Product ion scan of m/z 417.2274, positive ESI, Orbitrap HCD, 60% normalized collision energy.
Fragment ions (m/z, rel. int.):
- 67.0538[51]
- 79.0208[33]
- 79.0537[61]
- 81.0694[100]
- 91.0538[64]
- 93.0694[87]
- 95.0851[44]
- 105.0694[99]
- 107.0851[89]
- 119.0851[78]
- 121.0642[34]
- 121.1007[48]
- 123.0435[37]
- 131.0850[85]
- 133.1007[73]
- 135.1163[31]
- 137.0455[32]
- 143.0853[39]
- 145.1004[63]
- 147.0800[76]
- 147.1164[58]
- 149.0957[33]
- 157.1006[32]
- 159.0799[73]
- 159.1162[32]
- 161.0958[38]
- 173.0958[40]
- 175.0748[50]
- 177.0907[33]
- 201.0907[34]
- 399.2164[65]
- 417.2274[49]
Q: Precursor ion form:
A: [M+H]+
Q: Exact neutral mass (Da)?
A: 416.2199
Q: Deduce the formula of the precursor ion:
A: C24H33O6+
Q: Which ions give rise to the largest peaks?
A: 131.0850 C10H11+; 107.0851 C8H11+; 105.0694 C8H9+; 93.0694 C7H9+; 81.0694 C6H9+
Q: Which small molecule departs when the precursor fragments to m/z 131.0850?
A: C14H22O6
Q: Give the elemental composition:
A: C24H32O6
Q: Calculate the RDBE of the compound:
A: 9
Q: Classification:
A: Lipids and lipid-like molecules > Steroids and steroid derivatives
Q: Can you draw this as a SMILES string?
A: CC12CCC(O)CC1CCC1C2C(=O)C(O)C2(C)C(c3ccc(=O)oc3)CCC12O
